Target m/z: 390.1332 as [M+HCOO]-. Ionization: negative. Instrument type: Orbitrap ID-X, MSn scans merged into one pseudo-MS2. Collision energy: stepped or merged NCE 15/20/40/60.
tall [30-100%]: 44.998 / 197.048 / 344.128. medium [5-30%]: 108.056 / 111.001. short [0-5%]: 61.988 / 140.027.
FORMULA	C17H20ClN5O
FRAGMENTS	344.128 C17H19ClN5O-, 197.048 C9H10ClN2O-, 111.001 C6H4Cl-, 108.056 C5H6N3-
NEUTRAL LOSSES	CH2O2 (formic acid from the adduct) to 344.128
GROUPS	urea, benzene ring, aryl chloride
NAME	1-[(4-chlorophenyl)methyl]-3-methyl-3-[1-(6-methylpyridazin-3-yl)azetidin-3-yl]urea
SMILES	C(=O)(NCc1ccc(Cl)cc1)N(C)C1CN(c2ccc(C)nn2)C1
